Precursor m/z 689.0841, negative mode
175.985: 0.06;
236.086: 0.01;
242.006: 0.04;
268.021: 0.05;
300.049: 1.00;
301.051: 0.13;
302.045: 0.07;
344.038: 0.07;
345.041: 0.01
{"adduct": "[2M-H]-", "neutral_mass": "345.0453", "formula": "C12H15N3O5S2", "fragments": "242.006 C8H8N3O2S2-; 175.985 C5H6NO2S2-", "smiles": "OC(=O)c1sc(S(=O)(=O)Nc2ccn(CCOC)n2)cc1C", "name": "5-{[1-(2-methoxyethyl)-1H-pyrazol-3-yl]sulfamoyl}-3-methylthiophene-2-carboxylic acid", "instrument": "Bruker timsTOF Pro 2", "collision_energy": "40 eV", "ccs": "237.2"}
